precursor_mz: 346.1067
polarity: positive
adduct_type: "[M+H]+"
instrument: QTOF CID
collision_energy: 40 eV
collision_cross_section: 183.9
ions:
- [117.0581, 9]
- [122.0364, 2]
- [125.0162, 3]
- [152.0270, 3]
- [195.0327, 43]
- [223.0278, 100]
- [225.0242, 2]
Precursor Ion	C16H17ClN5O2+
Diagnostic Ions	125.0162 = chlorobenzyl
Formula	C16H16ClN5O2
Smiles	O=C1NCCN1c1ccc(Cl)c(C(=O)N2CCCc3n[nH]cc32)c1
